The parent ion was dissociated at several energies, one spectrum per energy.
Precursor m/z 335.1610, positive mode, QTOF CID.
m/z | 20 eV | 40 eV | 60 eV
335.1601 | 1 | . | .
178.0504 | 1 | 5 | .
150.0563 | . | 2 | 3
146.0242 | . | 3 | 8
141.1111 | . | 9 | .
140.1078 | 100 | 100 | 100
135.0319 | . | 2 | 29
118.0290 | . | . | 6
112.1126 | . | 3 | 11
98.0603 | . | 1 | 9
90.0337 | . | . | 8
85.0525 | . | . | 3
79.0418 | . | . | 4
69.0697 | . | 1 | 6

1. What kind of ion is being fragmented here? [M+H]+
2. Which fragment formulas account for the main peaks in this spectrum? 140.1078 C8H14NO+, 135.0319 C7H5NO2+, 112.1126 C7H14N+
3. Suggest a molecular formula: C17H22N2O5
4. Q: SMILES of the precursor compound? COC(=O)Nc1cccc(C(=O)OCCN2CCCCCC2=O)c1
